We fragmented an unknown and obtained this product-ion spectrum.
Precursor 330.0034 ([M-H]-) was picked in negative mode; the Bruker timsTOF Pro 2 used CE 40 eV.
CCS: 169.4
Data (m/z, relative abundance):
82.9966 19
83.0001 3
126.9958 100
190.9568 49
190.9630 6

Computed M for [M-H]-: 330.0034 + 1.0073 = 331.0107
Mass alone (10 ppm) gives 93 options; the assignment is C13H14ClNO3S2, error +0.9 ppm, RDBE 7.
Explaining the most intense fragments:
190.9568 C6H4ClO3S-, loss of C7H9NS
126.9958 C6H4ClO-, loss of C7H9NO2S2
82.9966 C4H3S-, loss of C9H10ClNO3S
Cleavage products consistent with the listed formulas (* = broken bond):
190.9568 *Oc1ccc(Cl)cc1S(*)(=O)=O
126.9958 *Oc1ccc(Cl)cc1*
82.9966 *c1cccs1
Assigned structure CCOc1ccc(Cl)cc1S(=O)(=O)NCc1cccs1; molecular formula C13H14ClNO3S2.
